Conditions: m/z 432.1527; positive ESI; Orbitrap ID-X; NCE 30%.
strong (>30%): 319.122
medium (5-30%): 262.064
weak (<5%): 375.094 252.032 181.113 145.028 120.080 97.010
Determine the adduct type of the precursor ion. [M+H]+. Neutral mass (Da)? 431.1450. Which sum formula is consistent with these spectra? C20H25N5O2S2. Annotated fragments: 375.094 C17H19N4O2S2+, 319.122 C15H19N4O2S+, 262.064 C12H12N3O2S+. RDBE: 11. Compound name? N-CYCLOPROPYL-1-{6-[({[(THIOPHEN-2-YL)METHYL]CARBAMOYL}METHYL)SULFANYL]PYRIDAZIN-3-YL}PIPERIDINE-3-CARBOXAMIDE. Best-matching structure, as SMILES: O=C(CSc1ccc(N2CCCC(C(=O)NC3CC3)C2)nn1)NCc1cccs1.
